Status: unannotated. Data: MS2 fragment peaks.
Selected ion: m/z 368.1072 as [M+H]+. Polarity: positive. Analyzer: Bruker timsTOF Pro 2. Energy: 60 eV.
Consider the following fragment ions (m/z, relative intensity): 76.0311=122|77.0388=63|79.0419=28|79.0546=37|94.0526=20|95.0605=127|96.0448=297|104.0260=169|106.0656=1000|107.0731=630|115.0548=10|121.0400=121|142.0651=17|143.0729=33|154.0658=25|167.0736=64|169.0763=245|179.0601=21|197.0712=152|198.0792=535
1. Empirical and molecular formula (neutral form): C19H17N3O3S
2. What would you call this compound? 3-[(4-methylphenyl)sulfamoyl]-N-(pyridin-3-yl)benzamide
3. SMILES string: Cc1ccc(NS(=O)(=O)c2cccc(C(=O)Nc3cccnc3)c2)cc1
